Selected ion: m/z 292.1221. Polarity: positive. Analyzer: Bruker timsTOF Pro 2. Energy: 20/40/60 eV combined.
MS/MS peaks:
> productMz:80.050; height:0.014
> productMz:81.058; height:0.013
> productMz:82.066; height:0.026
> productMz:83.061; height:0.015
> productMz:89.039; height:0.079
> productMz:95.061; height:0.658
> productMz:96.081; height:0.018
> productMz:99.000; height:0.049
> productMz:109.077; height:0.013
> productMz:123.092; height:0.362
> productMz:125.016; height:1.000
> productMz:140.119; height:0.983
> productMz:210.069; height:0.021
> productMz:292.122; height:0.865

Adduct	[M+H]+
Candidate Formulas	C7H16F3N5O4 (-2.1 ppm), C12H21NO5S (+2.7 ppm), C15H18ClN3O (+3.4 ppm), C11H22N3O2PS (-7.6 ppm), C10H18ClF4N3 (+7.9 ppm); 27 CHNOPSFCl formulas within 10 ppm
Formula	C15H18ClN3O
Name	2-(4-chlorophenyl)-N-[3-(1-methyl-1H-pyrazol-4-yl)propyl]acetamide
Smiles	Cn1cc(CCCNC(=O)Cc2ccc(Cl)cc2)cn1
